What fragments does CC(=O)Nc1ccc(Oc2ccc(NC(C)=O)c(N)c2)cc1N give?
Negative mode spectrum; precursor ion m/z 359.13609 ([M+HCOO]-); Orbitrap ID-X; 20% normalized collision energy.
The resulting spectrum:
313.13071,100.0;44.99768,16.9;271.11996,9.2
